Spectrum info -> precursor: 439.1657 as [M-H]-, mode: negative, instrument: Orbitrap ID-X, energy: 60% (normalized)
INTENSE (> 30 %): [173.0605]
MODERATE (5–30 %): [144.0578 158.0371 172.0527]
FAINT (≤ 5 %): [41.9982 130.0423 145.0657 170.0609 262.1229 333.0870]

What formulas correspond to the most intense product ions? 173.0605 C11H9O2-, 158.0371 C10H6O2-, 144.0578 C10H8O-
Which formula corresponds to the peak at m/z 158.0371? C10H6O2-
So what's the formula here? C27H24N2O4
SMILES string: Cc1cc(O)cc(C)c1C=C1C(=O)N(Cc2ccccc2)C(=O)N(Cc2ccccc2)C1=O
